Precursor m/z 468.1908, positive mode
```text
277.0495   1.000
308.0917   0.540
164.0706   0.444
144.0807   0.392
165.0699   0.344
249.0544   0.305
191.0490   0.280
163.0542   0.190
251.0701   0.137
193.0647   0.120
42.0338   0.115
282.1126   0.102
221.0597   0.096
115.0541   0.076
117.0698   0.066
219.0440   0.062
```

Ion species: [M+H]+
Neutral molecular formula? C28H25N3O4
Assign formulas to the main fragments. 308.0917 C18H14NO4+; 277.0495 C17H9O4+; 251.0701 C16H11O3+; 249.0544 C16H9O3+; 193.0647 C14H9O+; 164.0706 C9H10NO2+; 144.0807 C10H10N+; 42.0338 C2H4N+
Which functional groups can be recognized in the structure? amide; lactam; benzene ring; indole
Structure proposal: CN1C(=O)c2ccccc2C(C(=O)NCCc2c[nH]c3ccccc23)C1c1ccc2c(c1)OCO2
MS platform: Orbitrap ID-X, MSn scans merged into one pseudo-MS2
Which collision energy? NCE 20/30/40/60 merged
